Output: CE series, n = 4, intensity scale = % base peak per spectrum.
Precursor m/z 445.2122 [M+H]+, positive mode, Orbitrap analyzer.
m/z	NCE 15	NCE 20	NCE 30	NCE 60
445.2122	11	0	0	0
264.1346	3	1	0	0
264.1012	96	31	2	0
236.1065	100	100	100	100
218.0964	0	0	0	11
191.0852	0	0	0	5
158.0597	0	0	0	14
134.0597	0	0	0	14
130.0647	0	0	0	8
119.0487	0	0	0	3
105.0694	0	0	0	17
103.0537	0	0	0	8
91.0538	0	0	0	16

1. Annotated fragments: 264.1012 C17H14NO2+; 236.1065 C16H14NO+; 218.0964 C16H12N+; 158.0597 C10H8NO+; 134.0597 C8H8NO+; 105.0694 C8H9+; 91.0538 C7H7+
2. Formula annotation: C27H28N2O4
3. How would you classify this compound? Organic acids and derivatives > Carboxylic acids and derivatives
4. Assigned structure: c1(CCNC(=O)C(Cc2ccccc2)N2Cc3ccccc3C2=O)ccc(OC)c(OC)c1
